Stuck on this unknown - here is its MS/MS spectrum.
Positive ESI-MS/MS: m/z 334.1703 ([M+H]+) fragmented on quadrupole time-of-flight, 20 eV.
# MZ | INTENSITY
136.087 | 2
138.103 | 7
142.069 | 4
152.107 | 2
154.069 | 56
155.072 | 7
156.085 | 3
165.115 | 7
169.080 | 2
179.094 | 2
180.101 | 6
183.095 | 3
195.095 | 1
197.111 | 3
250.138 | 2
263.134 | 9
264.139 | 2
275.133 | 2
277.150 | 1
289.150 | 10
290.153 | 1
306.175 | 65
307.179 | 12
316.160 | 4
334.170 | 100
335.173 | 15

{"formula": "C16H23N5OS", "smiles": "CCCCc1nc(CN2CCN(c3cnn(C)c3)C(=O)C2)cs1", "name": "4-[(2-butyl-1,3-thiazol-4-yl)methyl]-1-(1-methyl-1H-pyrazol-4-yl)piperazin-2-one"}
